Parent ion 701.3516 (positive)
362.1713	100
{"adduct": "[2M+Na]+", "formula": "C17H21N7O", "instrument": "Bruker timsTOF Pro 2", "collision_energy": "stepped 20/40/60 eV", "ccs": "267.4"}
